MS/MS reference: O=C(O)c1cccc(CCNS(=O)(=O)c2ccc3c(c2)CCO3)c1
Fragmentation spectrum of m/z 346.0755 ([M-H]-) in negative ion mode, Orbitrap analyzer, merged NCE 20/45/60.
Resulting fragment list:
major [> 30 %]: 119.050 134.037 346.075. moderate [5–30 %]: 118.042 118.066 121.029 135.045 182.005 244.028 302.085. minor [≤ 5 %]: 91.055 182.027.
